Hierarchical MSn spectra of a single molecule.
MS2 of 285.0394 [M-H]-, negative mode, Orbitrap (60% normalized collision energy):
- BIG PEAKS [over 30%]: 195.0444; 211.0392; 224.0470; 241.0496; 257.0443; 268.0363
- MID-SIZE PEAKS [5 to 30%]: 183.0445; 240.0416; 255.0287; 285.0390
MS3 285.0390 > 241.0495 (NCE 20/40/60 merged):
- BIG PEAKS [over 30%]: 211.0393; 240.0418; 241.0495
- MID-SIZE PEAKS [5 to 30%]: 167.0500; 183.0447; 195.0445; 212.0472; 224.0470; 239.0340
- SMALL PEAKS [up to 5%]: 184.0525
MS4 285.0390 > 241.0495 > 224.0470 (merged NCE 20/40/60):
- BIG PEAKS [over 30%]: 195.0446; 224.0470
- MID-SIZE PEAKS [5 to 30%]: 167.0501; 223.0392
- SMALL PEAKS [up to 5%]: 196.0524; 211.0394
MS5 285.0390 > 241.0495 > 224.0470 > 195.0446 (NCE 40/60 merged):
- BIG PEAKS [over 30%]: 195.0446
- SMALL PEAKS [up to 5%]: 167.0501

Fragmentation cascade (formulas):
C15H9O6- -(CO2)-> C14H9O4- -(HO)-> C14H8O3- -(CHO)-> C13H7O2-
Formula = C15H10O6
Name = Citreorosein
Smiles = O=C1c2cc(O)cc(O)c2C(=O)c2c(O)cc(CO)cc21
Reported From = Hamigera avellanea, Rumex nepalensis, Rumex cristatus, Rumex acetosella and 2 more
